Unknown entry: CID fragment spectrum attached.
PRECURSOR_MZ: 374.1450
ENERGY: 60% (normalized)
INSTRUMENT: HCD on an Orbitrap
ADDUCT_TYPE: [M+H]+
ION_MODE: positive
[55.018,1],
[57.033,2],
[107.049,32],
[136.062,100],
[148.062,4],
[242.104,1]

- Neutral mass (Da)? 373.1386
- What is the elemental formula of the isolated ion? C17H20N5O5+
- Which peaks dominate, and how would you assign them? 148.062 C6H6N5+, 136.062 C5H6N5+, 107.049 C7H7O+
- m/z 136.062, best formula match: C5H6N5+
- Name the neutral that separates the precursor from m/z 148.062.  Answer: C11H14O5
- Characteristic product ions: 136.062 = protonated adenine, 107.049 = hydroxybenzyl
- Neutral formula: C17H19N5O5
- Hydrogen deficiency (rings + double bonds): 11
- How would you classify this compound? Nucleosides, nucleotides, and analogues > Purine nucleosides
- Pathway, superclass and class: Carbohydrates / Nucleosides / Purine nucleos(t)ides
- Which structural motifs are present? phenol; alcohol; aniline nitrogen; benzene ring; imidazole; pyrimidine
- Give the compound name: N6-(4-Hydroxybenzyl)-adenosine
- Which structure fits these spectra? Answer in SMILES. OCC1OC(n2cnc3c(NCc4ccc(O)cc4)ncnc32)C(O)C1O
